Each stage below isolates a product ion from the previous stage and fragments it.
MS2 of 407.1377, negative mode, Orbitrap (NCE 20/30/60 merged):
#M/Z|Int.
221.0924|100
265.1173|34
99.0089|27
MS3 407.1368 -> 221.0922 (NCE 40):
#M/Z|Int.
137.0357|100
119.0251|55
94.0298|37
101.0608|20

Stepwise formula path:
C20H24ClN2O5- -(C9H11ClO2)-> C11H13N2O3-
By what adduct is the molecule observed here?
[M+Cl]-
Molecular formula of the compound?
C20H24N2O5
Canonical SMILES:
CC(C)CC(=O)NCCn1cc(C(=O)O)c(=O)cc1C(O)c1ccccc1
